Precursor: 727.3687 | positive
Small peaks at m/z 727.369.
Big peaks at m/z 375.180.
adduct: [2M+Na]+
formula: C20H24N4O2
precursor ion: C40H48N8NaO4+
fragments: 375.180 C20H24N4NaO2+
instrument: Bruker timsTOF Pro 2
collision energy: 20/40/60 eV combined
ccs: 276.6
